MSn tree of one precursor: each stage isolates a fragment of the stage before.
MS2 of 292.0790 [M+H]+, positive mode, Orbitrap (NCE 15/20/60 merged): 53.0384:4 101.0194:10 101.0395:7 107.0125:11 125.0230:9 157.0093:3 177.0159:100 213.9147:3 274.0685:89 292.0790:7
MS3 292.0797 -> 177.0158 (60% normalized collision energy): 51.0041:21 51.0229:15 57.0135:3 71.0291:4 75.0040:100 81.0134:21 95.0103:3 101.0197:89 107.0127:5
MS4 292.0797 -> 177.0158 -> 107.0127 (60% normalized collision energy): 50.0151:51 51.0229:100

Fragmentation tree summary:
C12H13F3NO4+ -(C5H9NO2)-> C7H4F3O2+ -(CHF3)-> C6H3O2+
1. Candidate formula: C12H12F3NO4
2. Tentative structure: Cc1occ(C(F)(F)F)c1C(=O)NCC1(C(=O)O)CC1
